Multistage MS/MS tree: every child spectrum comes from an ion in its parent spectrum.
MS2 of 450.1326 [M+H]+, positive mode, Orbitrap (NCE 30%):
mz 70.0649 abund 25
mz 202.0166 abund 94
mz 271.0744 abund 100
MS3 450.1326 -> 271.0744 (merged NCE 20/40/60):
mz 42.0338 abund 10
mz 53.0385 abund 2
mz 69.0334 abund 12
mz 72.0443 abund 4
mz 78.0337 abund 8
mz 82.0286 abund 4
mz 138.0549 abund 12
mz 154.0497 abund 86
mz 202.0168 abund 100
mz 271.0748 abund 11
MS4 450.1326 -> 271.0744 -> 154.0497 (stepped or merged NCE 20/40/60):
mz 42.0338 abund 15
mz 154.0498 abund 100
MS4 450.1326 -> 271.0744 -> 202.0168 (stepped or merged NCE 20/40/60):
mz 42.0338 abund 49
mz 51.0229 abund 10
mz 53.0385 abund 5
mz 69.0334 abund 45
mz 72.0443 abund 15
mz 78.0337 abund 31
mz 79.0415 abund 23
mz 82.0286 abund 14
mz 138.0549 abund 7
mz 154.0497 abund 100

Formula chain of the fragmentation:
C20H24N3O7S+ -(C9H9NO3)-> C11H15N2O4S+ -(C4H7N)-> C7H8NO4S+
Which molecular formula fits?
C20H23N3O7S
Translate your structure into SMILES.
COC(=O)c1cc(S(=O)(=O)N2CCCC2C(=O)Nc2ccc3c(c2)OCCO3)cn1C
